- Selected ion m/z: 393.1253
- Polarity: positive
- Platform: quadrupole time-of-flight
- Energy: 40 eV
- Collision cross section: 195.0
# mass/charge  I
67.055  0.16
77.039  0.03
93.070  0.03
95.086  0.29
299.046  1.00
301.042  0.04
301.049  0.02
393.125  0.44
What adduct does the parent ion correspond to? [M+Na]+
Formulas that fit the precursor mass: C16H21F2N4O2P (-2.5 ppm), C20H22N2O3S (+2.6 ppm), C12H19ClN10O2 (-5.5 ppm), C15H26ClF2N2O2P (-7.5 ppm), C17H18N6O4 (-7.8 ppm); 103 CHNOPSFCl formulas within 10 ppm
What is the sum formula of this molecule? C20H22N2O3S
Assign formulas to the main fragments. 299.046 C13H12N2NaO3S+; 95.086 C7H11+; 67.055 C5H7+
Loss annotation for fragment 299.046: C7H10
Enter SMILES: CN(C(=O)CN1c2cccc3cccc(c23)S1(=O)=O)C(C1CC1)C1CC1
